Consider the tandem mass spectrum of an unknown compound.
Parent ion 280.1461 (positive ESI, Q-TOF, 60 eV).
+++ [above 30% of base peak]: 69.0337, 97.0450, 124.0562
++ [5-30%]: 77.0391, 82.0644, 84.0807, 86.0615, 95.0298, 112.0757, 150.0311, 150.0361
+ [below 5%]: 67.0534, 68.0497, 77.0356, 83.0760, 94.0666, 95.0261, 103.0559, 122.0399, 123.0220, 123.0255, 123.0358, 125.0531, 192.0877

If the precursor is [M+H]+, then M = 280.1461 - 1.0073 = 279.1388 Da.
For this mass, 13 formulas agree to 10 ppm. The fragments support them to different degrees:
C7H18FN9S -0.6 ppm, 91%
C14H18FN3O2 +1.9 ppm, 98%
C11H19F2N3O3 -2.2 ppm, 69%
C7H15F2N9O +7.4 ppm, 94%
C9H21N5O3S +8.3 ppm, 63%
The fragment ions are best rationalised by C14H18FN3O2 (delta +1.9 ppm, RDBE 7).
Main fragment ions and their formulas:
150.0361 C8H5FNO+, loss of C6H14N2O
124.0562 C7H7FN+, loss of C7H12N2O2
112.0757 C6H10NO+, loss of C8H9FN2O
97.0450 C6H6F+, loss of C8H13N3O2
95.0298 C6H4F+, loss of C8H15N3O2
86.0615 C4H8NO+, loss of C10H11FN2O
84.0807 C5H10N+, loss of C9H9FN2O2
77.0391 C6H5+, loss of C8H14FN3O2; phenyl
69.0337 C4H5O+, loss of C10H14FN3O
Q: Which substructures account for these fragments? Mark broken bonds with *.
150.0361 *C(C(N)=O)c1ccc(F)cc1
124.0562 *NC(*)c1ccc(F)cc1
112.0757 *C(=O)C1CCNC1C
97.0450 *c1ccc(F)cc1
The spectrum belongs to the C14H18FN3O2 compound CC1NCCC1C(=O)NC(C(N)=O)c1ccc(F)cc1.
